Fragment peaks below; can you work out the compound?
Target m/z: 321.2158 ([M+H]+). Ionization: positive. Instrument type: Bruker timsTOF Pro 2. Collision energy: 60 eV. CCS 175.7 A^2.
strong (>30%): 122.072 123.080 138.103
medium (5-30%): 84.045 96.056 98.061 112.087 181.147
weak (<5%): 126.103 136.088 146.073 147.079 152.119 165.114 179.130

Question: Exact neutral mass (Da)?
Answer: 320.2073
Question: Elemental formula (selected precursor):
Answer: C14H25N8O+
Question: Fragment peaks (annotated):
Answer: 181.147 C9H17N4+, 138.103 C7H12N3+, 136.088 C7H10N3+, 122.072 C6H8N3+, 112.087 C5H10N3+, 98.061 C5H8NO+, 96.056 C4H6N3+, 84.045 C4H6NO+
Question: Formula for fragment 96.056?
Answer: C4H6N3+
Question: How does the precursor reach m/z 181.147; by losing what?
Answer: C5H8N4O
Question: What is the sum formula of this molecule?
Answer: C14H24N8O
Question: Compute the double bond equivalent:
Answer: 7
Question: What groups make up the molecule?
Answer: tertiary amine; morpholine
Question: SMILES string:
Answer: CCCn1nnnc1CN1CCOC(c2nc(C(C)C)n[nH]2)C1
